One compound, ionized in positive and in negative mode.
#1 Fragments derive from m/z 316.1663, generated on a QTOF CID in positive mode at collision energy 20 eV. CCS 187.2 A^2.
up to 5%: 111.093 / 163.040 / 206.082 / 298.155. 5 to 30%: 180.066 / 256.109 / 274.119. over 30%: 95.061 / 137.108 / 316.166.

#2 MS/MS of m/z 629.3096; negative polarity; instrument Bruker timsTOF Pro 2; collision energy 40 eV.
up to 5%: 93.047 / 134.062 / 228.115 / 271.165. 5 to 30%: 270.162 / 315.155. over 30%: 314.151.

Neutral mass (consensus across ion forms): 315.1590 from 316.1663 as [M+H]+, 315.1584 from 629.3096 as [2M-H]-
Formula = C17H21N3O3
Fragments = from the [M+H]+ precursor, 274.119 C14H16N3O3+, 256.109 C14H14N3O2+, 180.066 C9H10NO3+, 137.108 C8H13N2+, 95.061 C5H7N2+
Smiles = N(C(=O)c1cc(C)cc(C(=O)O)c1)C(C)c1cnn(C(C)C)c1
